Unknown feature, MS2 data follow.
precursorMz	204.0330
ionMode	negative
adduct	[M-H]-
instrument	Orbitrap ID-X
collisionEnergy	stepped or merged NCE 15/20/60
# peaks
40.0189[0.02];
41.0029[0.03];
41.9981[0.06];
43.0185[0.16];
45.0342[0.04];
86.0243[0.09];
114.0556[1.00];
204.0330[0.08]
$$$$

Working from [M-H]-: M = 204.0330 + 1.0073 = 205.0403 Da.
Note: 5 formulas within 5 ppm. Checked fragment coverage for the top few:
C8H4FN5O +1.4 ppm, 20%
C10H8ClN3 -1.9 ppm, 1%
C7H11NO4S -2.9 ppm, 100%
C8H12FNS2 +3.7 ppm, 1%
C5H5F2N5O2 -4.2 ppm, 26%
m/z 114.0556 -> C5H8NO2- (from C7H11NO4S); no match within C5H5F2N5O2.
Fragment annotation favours C7H11NO4S, with a -2.9 ppm error and RDBE of 3.
My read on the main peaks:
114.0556 C5H8NO2-, loss of C2H2O2S
86.0243 C3H4NO2-, loss of C4H6O2S
45.0342 C2H5O-, loss of C5H5NO3S
43.0185 C2H3O-, loss of C5H7NO3S
41.9981 CNO-, loss of C6H10O3S; cyanate
41.0029 C2HO-, loss of C5H9NO3S
Substructure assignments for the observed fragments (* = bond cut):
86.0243 *N(*)C(=O)OCC
Match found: C7H11NO4S / CCOC(=O)N1CSCC1C(=O)O
